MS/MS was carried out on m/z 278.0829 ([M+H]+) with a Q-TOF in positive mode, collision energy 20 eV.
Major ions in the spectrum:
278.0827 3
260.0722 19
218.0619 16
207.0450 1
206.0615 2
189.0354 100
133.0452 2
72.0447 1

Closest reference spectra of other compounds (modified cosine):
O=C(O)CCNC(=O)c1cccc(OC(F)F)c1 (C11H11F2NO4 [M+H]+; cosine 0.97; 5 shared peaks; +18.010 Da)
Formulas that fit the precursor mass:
C14H12FNO4 (+2.1 ppm), C12H17F2NS2 (-5.1 ppm), C15H13F2NS (+7.0 ppm), C7H15N7OS2 (-8.4 ppm), C12H12ClN5O (+9.3 ppm); 33 CHNOPSFCl formulas within 10 ppm
Which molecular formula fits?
C14H12FNO4
Precursor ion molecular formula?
C14H13FNO4+
MS2 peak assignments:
260.0722 C14H11FNO3+; 218.0619 C12H9FNO2+; 189.0354 C11H6FO2+
What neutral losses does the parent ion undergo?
H2O (water) to 260.0722, C2H4O2 (acetic acid) to 218.0619
functional_groups:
carboxylic acid, amide, benzene ring, furan, aryl fluoride
Please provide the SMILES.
O=C(O)CCNC(=O)c1ccc(-c2ccc(F)cc2)o1
